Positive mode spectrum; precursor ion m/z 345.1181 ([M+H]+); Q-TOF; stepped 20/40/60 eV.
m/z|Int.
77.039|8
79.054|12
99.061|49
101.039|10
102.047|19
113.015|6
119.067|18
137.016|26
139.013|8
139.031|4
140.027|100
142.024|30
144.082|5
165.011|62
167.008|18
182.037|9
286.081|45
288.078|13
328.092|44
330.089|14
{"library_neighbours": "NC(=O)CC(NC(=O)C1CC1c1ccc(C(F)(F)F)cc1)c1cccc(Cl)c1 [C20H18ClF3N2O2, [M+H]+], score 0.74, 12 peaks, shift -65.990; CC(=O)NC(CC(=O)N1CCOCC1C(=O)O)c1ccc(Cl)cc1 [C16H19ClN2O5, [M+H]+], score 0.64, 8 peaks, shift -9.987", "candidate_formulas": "C11H25ClN4O2S2 (+0.2 ppm), C16H19ClF2N2O2 (+1.5 ppm), C21H22Cl2 (+2.8 ppm), C17H20N4S2 (-6.1 ppm); 79 CHNOPSFCl formulas within 10 ppm", "formula": "C16H19ClF2N2O2", "fragments": "165.011 C9H6ClO+, 140.027 C7H7ClN+, 99.061 C6H8F+", "rdbe": "7", "smiles": "C(CC(N)=O)(NC(=O)C1CCC(F)(F)CC1)c1cccc(Cl)c1"}
